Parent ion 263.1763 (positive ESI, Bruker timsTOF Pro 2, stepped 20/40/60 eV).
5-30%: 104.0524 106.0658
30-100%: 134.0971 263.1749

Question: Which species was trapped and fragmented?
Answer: [M+H]+
Question: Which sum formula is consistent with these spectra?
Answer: C15H22N2O2
Question: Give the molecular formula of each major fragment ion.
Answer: 134.0971 C9H12N+, 106.0658 C7H8N+
Question: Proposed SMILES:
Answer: CCN(CC(=O)N1CCC(O)CC1)c1ccccc1
